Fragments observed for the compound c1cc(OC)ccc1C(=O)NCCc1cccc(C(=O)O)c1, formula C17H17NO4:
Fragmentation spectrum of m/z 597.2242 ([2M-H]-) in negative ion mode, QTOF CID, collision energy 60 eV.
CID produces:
strong (>30%): 224.108 [C15H14NO-] 254.118 [C16H16NO2-] 91.056 [C7H7-] 298.109 [C17H16NO4-] 150.055 [C8H8NO2-]
medium (5-30%): 148.040 [C8H6NO2-] 135.044 [C8H7O2-] 107.050 [C7H7O-] 120.045 [C7H6NO-]
weak (<5%): 132.048 102.035 [C7H4N-]
Collision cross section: 234.2
